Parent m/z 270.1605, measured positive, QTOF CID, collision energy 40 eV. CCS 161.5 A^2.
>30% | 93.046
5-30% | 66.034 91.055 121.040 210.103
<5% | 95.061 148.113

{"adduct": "[M+H]+", "candidate_formulas": "C16H19N3O (+1.5 ppm), C13H20FN3O2 (-2.7 ppm), C15H24ClNO (-5.3 ppm), C10H21F2N3O3 (-7.0 ppm), C11H25FNO3P (-8.9 ppm); 12 CHNOPSFCl formulas within 10 ppm", "formula": "C16H19N3O", "groups": "amide; benzene ring", "smiles": "Cc1cnc(C(=O)N(c2ccccc2C)C(C)C)cn1"}
